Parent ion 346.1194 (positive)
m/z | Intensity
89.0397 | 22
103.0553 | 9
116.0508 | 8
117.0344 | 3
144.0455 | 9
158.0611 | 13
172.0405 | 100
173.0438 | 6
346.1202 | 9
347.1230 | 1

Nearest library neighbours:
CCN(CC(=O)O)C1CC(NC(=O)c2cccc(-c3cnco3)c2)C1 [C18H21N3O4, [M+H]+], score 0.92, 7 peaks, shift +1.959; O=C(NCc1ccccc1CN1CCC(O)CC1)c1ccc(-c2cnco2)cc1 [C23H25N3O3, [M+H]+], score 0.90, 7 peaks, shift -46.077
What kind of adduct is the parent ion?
[M+H]+
Neutral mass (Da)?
345.1113
Deduce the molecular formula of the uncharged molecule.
C20H15N3O3
Identify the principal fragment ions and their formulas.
172.0405 C10H6NO2+; 158.0611 C10H8NO+; 144.0455 C9H6NO+; 117.0344 C8H5O+; 116.0508 C8H6N+; 89.0397 C7H5+
Compound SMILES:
c1(-c2cnco2)ccc(C(=O)NCc2ncc(-c3ccccc3)o2)cc1
Instrument:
Bruker timsTOF Pro 2
CE:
20/40/60 eV combined
Collision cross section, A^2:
190.5
